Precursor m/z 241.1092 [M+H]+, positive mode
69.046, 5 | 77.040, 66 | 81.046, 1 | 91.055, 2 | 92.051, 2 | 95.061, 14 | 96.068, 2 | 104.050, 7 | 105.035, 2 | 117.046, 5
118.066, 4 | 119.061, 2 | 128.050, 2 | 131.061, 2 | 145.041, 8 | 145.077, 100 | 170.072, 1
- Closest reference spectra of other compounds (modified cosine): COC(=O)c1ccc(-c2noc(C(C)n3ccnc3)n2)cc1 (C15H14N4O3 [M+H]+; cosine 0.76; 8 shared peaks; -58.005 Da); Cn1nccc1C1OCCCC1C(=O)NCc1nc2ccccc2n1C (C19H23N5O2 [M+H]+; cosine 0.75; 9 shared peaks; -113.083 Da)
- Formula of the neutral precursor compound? C13H12N4O
- Precursor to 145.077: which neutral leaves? C4H4N2O
- Informative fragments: 77.040 = phenyl
- Translate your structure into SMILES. CC(c1nc(-c2ccccc2)no1)n1ccnc1
- Instrument: Bruker timsTOF Pro 2
- Energy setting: 40 eV
- CCS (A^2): 160.8
